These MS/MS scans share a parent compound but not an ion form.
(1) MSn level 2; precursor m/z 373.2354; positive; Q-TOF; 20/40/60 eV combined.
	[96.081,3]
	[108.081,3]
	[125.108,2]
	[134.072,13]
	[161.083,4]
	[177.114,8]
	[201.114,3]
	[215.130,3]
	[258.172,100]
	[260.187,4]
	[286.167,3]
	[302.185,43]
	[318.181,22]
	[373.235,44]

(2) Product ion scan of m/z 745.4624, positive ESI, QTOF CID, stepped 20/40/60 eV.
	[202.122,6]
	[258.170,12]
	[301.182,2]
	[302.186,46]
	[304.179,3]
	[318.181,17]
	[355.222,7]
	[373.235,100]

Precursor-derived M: 372.2281 from 373.2354 as [M+H]+, 372.2276 from 745.4624 as [2M+H]+.
Provide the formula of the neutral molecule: C19H28N6O2
Write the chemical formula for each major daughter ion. from the [M+H]+ precursor, 318.181 C15H22N6O2+; 258.172 C14H20N5+; 177.114 C9H13N4+; 161.083 C8H9N4+; 134.072 C7H8N3+
Any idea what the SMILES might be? C=CC(C)ONC(=O)N1CCc2nnc(N3CC4CN(C)CC4C3)cc2C1
